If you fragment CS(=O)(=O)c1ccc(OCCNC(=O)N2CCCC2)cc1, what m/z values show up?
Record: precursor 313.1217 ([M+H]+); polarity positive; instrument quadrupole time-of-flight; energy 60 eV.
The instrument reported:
69.0338 [46]
70.0296 [48]
70.0651 [161]
72.0810 [403]
91.0539 [20]
94.0418 [44]
94.0439 [36]
98.0603 [1000]
99.0551 [52]
141.1026 [347]
Ion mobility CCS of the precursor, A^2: 178.5
